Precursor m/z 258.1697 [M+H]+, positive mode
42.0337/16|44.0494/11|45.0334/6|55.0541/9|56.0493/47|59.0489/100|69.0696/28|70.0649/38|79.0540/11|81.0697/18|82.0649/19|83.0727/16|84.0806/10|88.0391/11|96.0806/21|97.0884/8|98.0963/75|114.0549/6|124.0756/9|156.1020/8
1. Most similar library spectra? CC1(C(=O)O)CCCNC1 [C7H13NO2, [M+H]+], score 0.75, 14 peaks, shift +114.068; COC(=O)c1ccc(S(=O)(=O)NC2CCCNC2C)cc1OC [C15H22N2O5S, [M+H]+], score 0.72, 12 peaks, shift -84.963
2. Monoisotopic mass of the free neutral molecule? 257.1627
3. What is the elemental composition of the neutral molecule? C13H23NO4
4. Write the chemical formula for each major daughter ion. 98.0963 C6H12N+, 59.0489 C3H7O+, 56.0493 C3H6N+
5. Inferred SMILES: CCC(C(=O)OC)C(=O)N1CCC(C)C(OC)C1
6. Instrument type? Orbitrap ID-X
7. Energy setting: 60% (normalized)
